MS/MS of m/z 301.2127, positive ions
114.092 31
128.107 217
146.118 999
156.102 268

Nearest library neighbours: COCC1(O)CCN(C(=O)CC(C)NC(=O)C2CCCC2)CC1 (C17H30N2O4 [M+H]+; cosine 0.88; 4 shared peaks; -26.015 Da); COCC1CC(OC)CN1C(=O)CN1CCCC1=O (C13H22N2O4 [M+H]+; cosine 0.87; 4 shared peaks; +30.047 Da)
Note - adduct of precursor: [M+H]+
Neutral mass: 300.2049
Possible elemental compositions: C15H28N2O4 (+1.7 ppm), C16H29FN2S (+6.2 ppm), C15H29ClN4 (-8.8 ppm), C13H27F3N2O2 (+9.9 ppm); 9 CHNOPSFCl formulas within 10 ppm
Which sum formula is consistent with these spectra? C15H28N2O4
What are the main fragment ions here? 156.102 C8H14NO2+; 146.118 C7H16NO2+; 128.107 C7H14NO+
Proposed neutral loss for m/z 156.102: C7H15NO2
What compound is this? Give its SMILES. C(C)(NC(=O)C(C)(C)C)C(=O)N1CCOCC1CCOC
Instrument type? Bruker timsTOF Pro 2
CE: 20 eV
CCS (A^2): 169.6
